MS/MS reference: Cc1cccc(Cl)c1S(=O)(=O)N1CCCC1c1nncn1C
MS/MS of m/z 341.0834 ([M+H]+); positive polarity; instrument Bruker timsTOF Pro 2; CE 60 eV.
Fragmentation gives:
tall	125.016 [C7H6Cl+]
medium	89.039 [C7H5+] / 99.000
short	84.056 [C3H6N3+]
CCS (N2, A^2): 169.5
